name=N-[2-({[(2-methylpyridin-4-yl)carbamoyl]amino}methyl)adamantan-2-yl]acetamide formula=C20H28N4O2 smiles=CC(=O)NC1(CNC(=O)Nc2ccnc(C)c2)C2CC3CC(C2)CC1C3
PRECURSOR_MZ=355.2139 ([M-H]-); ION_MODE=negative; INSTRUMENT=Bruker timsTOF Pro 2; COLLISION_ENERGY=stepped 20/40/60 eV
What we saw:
mz:107.0592, rel_int:32.7 | mz:107.0631, rel_int:100.0 | mz:247.1377, rel_int:3.5 | mz:247.1470, rel_int:14.6 | mz:355.2156, rel_int:2.1
